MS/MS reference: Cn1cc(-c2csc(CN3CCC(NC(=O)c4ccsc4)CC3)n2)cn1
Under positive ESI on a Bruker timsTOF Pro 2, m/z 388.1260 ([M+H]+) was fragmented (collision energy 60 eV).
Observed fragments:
mass/charge;Intensity
82.995;3
110.990;100
138.025;28
178.044;3
180.048;18
CCS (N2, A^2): 194.6
